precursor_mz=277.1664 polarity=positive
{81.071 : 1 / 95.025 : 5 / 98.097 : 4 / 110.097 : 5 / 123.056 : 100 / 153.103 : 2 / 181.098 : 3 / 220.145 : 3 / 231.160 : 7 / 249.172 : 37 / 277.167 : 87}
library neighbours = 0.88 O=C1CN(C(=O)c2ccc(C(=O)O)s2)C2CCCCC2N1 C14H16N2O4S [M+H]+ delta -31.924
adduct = [M+H]+
neutral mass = 276.1586
formula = C14H20N4O2
groups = amide; lactam; piperazine; pyrazole
smiles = c1nn(CC)cc1C(=O)N1CC(=O)NC2CCCCC21
name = 4-(1-ethyl-1H-pyrazole-4-carbonyl)-decahydroquinoxalin-2-one
instrument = Bruker timsTOF Pro 2
collision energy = 20 eV
ccs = 168.3
